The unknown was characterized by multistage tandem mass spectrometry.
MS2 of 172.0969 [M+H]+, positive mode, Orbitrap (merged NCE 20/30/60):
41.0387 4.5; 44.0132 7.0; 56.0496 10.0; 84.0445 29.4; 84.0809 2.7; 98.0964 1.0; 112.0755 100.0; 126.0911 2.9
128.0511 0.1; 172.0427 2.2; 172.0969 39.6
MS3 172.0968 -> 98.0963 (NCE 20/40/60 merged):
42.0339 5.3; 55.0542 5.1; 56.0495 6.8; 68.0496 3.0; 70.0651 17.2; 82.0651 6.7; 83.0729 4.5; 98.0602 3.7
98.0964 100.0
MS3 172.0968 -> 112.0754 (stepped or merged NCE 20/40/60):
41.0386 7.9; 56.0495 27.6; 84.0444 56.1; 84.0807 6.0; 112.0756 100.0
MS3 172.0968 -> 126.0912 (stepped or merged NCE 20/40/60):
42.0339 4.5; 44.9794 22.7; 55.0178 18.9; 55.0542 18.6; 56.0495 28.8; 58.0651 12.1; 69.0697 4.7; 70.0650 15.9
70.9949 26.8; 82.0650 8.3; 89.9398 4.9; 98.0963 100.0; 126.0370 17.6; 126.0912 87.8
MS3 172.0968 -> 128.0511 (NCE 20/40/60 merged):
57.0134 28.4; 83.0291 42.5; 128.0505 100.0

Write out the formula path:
C8H14NO3+ -(C2H2O3)-> C6H12N+
C8H14NO3+ -(C2H4O2)-> C6H10NO+
C8H14NO3+ -(CH2O2)-> C7H12NO+
Give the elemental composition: C8H13NO3
Enter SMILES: O=C1CCC(CC(=O)O)N1CC
